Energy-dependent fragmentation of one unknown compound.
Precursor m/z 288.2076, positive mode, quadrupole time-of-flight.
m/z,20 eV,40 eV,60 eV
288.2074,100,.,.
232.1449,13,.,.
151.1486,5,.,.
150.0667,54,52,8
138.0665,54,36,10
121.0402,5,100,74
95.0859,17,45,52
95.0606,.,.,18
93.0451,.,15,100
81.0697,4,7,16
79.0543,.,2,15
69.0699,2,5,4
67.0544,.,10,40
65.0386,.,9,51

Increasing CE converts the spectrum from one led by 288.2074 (C17H26N3O+) to one led by 93.0451 (C5H5N2+).
adduct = [M+H]+
formula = C17H25N3O
smiles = Cc1ccc(C(=O)N2CC3(CCCCC3)C2C(C)C)nn1
name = 2-(6-methylpyridazine-3-carbonyl)-1-(propan-2-yl)-2-azaspiro[3.5]nonane
